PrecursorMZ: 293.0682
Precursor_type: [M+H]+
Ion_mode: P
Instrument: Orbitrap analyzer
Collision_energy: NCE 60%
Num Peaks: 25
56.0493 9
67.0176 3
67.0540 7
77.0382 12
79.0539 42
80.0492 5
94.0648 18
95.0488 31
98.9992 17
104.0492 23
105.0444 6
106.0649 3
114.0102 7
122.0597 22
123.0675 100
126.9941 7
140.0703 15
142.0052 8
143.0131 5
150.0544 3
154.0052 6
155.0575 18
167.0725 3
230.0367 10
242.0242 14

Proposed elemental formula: C14H13ClN2O3
Write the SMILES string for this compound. CCc1cc(C(=O)Nc2ccc(Cl)cc2O)cc(=O)[nH]1
